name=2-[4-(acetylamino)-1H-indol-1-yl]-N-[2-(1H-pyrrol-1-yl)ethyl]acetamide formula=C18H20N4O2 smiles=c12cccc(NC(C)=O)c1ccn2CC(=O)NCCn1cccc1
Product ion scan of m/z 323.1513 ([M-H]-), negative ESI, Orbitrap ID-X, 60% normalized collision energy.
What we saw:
1) 41.9980|11.6 <CNO->
2) 58.0291|9.3 <C2H4NO->
3) 66.0343|100.0 <C4H4N->
4) 130.0529|17.6 <C8H6N2->
5) 131.0606|23.1 <C8H7N2->
6) 143.0606|85.8 <C9H7N2->
7) 145.0763|77.9 <C9H9N2->
8) 157.0399|12.1 <C9H5N2O->
9) 167.0605|19.4 <C11H7N2->
10) 170.0477|4.8 <C10H6N2O->
11) 173.0711|14.9 <C10H9N2O->
12) 185.0710|60.9 <C11H9N2O->
